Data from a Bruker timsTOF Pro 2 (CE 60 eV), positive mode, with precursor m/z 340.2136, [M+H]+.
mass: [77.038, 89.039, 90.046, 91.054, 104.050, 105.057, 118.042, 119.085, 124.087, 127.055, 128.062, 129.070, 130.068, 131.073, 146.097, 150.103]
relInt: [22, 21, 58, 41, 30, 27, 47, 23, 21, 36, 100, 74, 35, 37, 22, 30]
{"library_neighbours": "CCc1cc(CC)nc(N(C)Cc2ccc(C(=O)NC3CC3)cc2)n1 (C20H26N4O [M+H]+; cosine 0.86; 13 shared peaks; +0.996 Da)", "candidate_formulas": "C11H27ClFN9 (+0.4 ppm), C19H25N5O (+1.2 ppm), C16H26FN5O2 (-2.2 ppm); 23 CHNOPSFCl formulas within 10 ppm", "formula": "C19H25N5O", "smiles": "CCc1nc2n(n1)CC(NCc1ccc(C(=O)NC3CC3)cc1)CC2"}
